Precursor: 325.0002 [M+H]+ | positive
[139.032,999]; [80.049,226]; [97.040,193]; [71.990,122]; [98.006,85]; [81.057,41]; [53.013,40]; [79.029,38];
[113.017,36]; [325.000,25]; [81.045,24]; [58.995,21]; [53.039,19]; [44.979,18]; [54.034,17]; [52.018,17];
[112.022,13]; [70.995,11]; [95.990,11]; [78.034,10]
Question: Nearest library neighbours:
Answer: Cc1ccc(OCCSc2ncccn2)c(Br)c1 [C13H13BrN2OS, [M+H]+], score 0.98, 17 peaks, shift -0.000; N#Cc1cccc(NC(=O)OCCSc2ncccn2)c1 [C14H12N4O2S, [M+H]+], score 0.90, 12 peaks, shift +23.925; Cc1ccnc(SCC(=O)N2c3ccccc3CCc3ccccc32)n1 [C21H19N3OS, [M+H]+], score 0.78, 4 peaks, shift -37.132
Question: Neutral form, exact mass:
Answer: 323.9932
Question: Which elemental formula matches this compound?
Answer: C13H13BrN2OS
Question: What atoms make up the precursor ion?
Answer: C13H14BrN2OS+
Question: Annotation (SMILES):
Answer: Cc1cc(Br)ccc1OCCSc1ncccn1
Question: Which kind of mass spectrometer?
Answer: Orbitrap ID-X, MSn scans merged into one pseudo-MS2
Question: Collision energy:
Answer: stepped or merged NCE 20/30/40/60
